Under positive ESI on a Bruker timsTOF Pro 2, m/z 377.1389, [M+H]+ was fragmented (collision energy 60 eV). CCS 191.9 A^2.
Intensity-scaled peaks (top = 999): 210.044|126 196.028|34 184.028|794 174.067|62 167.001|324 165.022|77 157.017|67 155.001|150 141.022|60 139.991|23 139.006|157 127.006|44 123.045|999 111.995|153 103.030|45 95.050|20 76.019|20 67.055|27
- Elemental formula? C18H21ClN4O3
- Which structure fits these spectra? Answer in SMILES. Cc1cc(C)c(C(=O)NC2CCN(c3ncc(C(N)=O)cc3Cl)CC2)o1
